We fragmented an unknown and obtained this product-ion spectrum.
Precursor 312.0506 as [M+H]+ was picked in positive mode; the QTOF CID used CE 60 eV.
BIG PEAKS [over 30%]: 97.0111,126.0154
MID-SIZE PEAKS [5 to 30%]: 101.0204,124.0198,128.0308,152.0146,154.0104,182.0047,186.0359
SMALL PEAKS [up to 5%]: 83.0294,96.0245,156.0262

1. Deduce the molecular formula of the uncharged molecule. C14H11F2NO3S
2. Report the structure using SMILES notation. c1(F)cc(F)c(NC(=O)Cc2ccsc2)cc1C(=O)OC
